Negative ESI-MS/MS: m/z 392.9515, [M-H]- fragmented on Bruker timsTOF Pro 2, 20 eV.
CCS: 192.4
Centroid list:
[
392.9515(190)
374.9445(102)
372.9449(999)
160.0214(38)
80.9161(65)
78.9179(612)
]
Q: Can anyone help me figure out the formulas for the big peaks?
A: 372.9449 C16H7BrFN2OS-; 78.9179 Br-
Q: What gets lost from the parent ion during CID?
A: FH (hydrogen fluoride) to 372.9449
Q: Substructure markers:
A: 78.9179 = bromide
Q: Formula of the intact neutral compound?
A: C16H9BrF2N2OS
Q: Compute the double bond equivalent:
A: 12
Q: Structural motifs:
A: amide; benzene ring; thiazole; aryl fluoride; aryl bromide
Q: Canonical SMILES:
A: c1c(Br)cc(F)c(NC(=O)c2cnc(-c3ccccc3)s2)c1F
